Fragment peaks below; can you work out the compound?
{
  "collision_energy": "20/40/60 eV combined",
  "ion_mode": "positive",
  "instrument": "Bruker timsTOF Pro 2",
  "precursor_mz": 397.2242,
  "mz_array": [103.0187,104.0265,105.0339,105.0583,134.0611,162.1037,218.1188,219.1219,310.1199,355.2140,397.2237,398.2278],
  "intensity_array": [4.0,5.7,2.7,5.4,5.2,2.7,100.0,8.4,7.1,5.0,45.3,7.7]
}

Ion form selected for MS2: [M+H]+. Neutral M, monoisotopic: 396.2161. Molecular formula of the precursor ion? C22H29N4O3+. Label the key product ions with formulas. 355.2140 C20H27N4O2+; 310.1199 C17H16N3O3+; 218.1188 C13H16NO2+; 134.0611 C8H8NO+; 105.0583 C7H7N+. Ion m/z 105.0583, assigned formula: C7H7N+. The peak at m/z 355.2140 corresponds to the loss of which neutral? C2H2O. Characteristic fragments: 105.0339 = benzoyl. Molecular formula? C22H28N4O3. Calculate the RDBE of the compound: 11. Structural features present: amide; benzene ring; pyrrolidine. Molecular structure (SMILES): Cc1nnc(C23CCC2CCN3C(=O)c2ccc(C(=O)NCC(C)(C)C)cc2)o1.
